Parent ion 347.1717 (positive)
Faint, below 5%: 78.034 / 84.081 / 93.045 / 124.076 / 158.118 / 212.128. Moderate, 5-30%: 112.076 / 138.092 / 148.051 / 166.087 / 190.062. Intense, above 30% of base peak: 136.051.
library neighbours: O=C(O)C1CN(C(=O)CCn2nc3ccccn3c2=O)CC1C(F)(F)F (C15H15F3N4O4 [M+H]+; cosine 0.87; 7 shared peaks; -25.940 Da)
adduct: [M+H]+
formula: C17H22N4O4
fragments: 190.062 C9H8N3O2+; 166.087 C9H12NO2+; 158.118 C8H16NO2+; 148.051 C7H6N3O+; 138.092 C8H12NO+; 136.051 C6H6N3O+; 112.076 C6H10NO+; 84.081 C5H10N+
diagnostic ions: 84.081 = tetrahydropyridinium (piperidine type)
groups: ester, amide, pyridine, piperidine
smiles: c1cccn2c(=O)n(CCC(=O)N3CCCC(C(=O)OCC)C3)nc12
instrument: Bruker timsTOF Pro 2
collision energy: 40 eV
ccs: 180.7
